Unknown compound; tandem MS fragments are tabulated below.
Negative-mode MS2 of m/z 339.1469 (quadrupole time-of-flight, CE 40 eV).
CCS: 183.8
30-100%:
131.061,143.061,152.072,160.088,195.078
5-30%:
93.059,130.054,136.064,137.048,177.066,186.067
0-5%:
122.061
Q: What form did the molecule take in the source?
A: [M-H]-
Q: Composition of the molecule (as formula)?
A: C18H20N4O3
Q: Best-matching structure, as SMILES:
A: COC(=O)c1c(C)[nH]c(C(=O)NCCc2nc3ccccc3[nH]2)c1C
Q: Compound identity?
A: methyl 5-{[2-(1H-1,3-benzodiazol-2-yl)ethyl]carbamoyl}-2,4-dimethyl-1H-pyrrole-3-carboxylate
